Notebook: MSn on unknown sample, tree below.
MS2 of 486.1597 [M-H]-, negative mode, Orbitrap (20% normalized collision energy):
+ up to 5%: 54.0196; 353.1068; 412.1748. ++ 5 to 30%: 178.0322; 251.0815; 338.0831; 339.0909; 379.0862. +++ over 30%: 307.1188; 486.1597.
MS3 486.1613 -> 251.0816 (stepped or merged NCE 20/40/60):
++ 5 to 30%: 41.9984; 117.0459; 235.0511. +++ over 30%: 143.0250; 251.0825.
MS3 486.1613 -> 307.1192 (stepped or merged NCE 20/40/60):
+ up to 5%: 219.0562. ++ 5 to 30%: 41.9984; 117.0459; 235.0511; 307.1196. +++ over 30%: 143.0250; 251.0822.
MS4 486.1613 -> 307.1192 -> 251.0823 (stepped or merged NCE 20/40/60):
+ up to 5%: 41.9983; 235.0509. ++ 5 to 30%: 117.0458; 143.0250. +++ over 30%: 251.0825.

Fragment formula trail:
C26H24N5O3S- -(C9H9NOS)-> C17H15N4O2- -(C2H4N2)-> C15H11N2O2-
Elemental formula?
C26H25N5O3S
Elucidated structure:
COc1ccccc1C(=O)Nc1ccc(-c2nnc(SCC(=O)Nc3ccc(C)cc3)n2C)cc1
